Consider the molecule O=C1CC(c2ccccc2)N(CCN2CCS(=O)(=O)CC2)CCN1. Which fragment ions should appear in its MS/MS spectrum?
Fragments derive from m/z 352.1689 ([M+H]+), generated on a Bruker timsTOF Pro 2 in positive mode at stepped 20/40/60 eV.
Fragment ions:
352.1699 ... 100.0 C17H26N3O3S+ | 162.0592 ... 80.4 C6H12NO2S+ | 174.0920 ... 65.8 C11H12NO+ | 334.1595 ... 39.4 C17H24N3O2S+ | 131.0503 ... 34.7 C9H7O+ |
103.0549 ... 24.1 C8H7+ | 217.1346 ... 20.3 C13H17N2O+ | 113.0718 ... 14.3 C5H9N2O+ | 248.1067 ... 10.2 | 310.1594 ... 8.0 C15H24N3O2S+ |
246.1281 ... 2.9 C10H20N3O2S+
CCS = 178.7
